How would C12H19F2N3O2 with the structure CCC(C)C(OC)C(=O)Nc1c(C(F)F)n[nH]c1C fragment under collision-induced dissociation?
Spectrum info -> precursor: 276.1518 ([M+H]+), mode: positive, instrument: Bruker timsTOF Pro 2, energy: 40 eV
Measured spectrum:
Strong [over 30%] | 154.0416 [C6H5FN3O+]
Medium [5 to 30%] | 136.0515, 162.1035, 174.0479 [C6H6F2N3O+]
Weak [up to 5%] | 128.0627, 140.0627, 148.0866 [C8H10N3+], 150.0671, 182.1099
Collision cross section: 229.6
